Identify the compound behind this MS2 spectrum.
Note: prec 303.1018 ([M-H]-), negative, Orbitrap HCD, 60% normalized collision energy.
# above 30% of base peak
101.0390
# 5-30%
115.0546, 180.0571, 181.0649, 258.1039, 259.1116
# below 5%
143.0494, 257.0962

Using [M-H]-, the arithmetic 303.1018 + 1.0073 gives 304.1091 Da for M.
Against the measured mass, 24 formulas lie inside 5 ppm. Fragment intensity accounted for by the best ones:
C10H14F2N6O3 -1.5 ppm, 99%
C20H16O3 -2.9 ppm, 100%
C11H18FN4O3P -3.2 ppm, 100%
C12H18ClFN4O2 -3.8 ppm, 98%
Rather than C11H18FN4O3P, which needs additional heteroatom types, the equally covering C20H16O3 is selected (-2.9 ppm, RDBE 13).
Peak-by-peak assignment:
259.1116 C19H15O-, loss of CO2
258.1039 C19H14O-, loss of CHO2
181.0649 C13H9O-, loss of C7H6O2
180.0571 C13H8O-, loss of C7H7O2
143.0494 C10H7O-, loss of C10H8O2
101.0390 C8H5-, loss of C12H10O3
Annotated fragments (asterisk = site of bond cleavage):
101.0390 *CCc1ccccc1*
Formula C20H16O3 - structure O=c1oc2c(c(O)c1Cc1ccccc1)-c1ccccc1CC2.
